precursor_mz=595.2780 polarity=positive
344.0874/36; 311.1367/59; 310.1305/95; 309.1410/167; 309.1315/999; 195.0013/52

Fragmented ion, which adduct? [2M+Na]+
Computed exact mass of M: 286.1430
Composition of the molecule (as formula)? C15H18N4O2
What's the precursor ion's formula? C30H36N8NaO4+
Instrument: Bruker timsTOF Pro 2
Which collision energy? stepped 20/40/60 eV
Collision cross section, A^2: 232.4
